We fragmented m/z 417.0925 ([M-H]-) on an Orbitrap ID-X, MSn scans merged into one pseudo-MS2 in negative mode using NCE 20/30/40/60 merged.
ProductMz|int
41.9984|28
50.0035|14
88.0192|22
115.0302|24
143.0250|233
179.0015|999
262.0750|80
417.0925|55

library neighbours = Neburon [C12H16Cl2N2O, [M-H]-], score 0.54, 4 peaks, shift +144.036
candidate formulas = C17H24Cl2N4O2S (+0.2 ppm), C18H21F3N2O2S2 (+0.3 ppm), C17H21Cl2F5N2 (-1.0 ppm), C12H23FN4O7S2 (+1.3 ppm), C20H17ClF2N4O2 (-2.5 ppm); 130 CHNOPSFCl formulas within 5 ppm
formula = C20H17ClF2N4O2
precursor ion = C20H16ClF2N4O2-
smiles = n1(C2CCN(C(=O)Nc3ccc(F)cc3F)CC2)cnc2cc(Cl)ccc2c1=O
name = 4-(7-CHLORO-4-OXO-3,4-DIHYDROQUINAZOLIN-3-YL)-N-(2,4-DIFLUOROPHENYL)PIPERIDINE-1-CARBOXAMIDE
